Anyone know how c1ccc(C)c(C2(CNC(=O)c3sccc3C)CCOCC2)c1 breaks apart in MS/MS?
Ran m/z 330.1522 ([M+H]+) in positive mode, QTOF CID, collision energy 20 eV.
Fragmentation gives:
major, > 30 % | 125.006 [C6H5OS+] 330.152 [C19H24NO2S+]
moderate, 5–30 % | 142.033 [C6H8NOS+] 238.090 [C12H16NO2S+] 143.086 [C11H11+] 171.117 [C13H15+]
minor, ≤ 5 % | 97.065 [C6H9O+]
